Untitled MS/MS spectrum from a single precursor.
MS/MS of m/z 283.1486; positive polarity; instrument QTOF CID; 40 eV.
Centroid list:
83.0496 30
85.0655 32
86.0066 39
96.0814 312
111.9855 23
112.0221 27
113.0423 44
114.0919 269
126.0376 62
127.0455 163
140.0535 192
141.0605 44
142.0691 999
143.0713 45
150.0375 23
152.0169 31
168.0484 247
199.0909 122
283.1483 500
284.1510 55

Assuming [M+H]+, subtracting the adduct gives 283.1486 - 1.0073 = 282.1413 Da for the neutral.
Exam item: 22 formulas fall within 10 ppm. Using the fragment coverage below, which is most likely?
C11H23FN2O3S -0.1 ppm, 66%
C14H22N2O2S +4.0 ppm, 92%
C9H20F2N6S -8.9 ppm, 65%
C7H19FN8OS +9.5 ppm, 92%
Fragment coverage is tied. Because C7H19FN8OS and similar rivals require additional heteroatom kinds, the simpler C14H22N2O2S is chosen (+4.0 ppm; RDBE 5).
Formulas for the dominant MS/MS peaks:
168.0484 C8H10NOS+, loss of C6H13NO
142.0691 C7H12NS+, loss of C7H11NO2
140.0535 C7H10NS+, loss of C7H13NO2
114.0919 C6H12NO+, loss of C8H11NOS
96.0814 C6H10N+, loss of C8H13NO2S
Formula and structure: C14H22N2O2S; CN(C(=O)c1scnc1C(C)(C)C)C1CCCC1O
